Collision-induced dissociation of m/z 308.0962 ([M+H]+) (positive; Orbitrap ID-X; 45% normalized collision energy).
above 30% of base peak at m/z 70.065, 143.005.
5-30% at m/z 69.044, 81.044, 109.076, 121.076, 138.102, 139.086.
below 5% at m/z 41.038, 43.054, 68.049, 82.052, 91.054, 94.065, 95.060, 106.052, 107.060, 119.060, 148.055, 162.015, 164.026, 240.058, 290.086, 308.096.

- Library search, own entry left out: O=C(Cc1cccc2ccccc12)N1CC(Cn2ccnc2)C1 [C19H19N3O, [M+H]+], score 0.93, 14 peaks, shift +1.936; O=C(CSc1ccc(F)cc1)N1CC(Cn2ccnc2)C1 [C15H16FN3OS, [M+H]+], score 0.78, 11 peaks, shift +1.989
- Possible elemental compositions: C15H15ClFN3O (+0.5 ppm), C16H13N5S (-0.8 ppm), C13H11F2N5O2 (+2.7 ppm); 24 CHNOPSFCl formulas within 5 ppm
- Suggest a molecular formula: C15H15ClFN3O
- What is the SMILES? O=C(Cc1c(F)cccc1Cl)N1CC(Cn2ccnc2)C1
